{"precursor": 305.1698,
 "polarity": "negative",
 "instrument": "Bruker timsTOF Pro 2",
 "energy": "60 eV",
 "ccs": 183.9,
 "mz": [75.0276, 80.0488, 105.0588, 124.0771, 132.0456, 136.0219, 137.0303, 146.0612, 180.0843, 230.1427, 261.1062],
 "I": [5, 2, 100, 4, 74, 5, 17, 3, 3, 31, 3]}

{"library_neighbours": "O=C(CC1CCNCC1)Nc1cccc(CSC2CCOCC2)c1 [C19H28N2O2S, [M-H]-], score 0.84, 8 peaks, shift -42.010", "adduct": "[M-H]-", "candidate_formulas": "C17H26N2OS (+1.6 ppm), C15H28FO3P (+3.5 ppm), C22H23F (-4.3 ppm), C16H31ClOS (-4.4 ppm); 20 CHNOPSFCl formulas within 10 ppm", "formula": "C17H26N2OS", "fragments": "230.1427 C14H18N2O-, 137.0303 C7H7NS-, 132.0456 C8H6NO-, 105.0588 C7H7N-, 75.0276 C3H7S-", "smiles": "C(=O)(CC1CCNCC1)Nc1cccc(CSC(C)C)c1"}
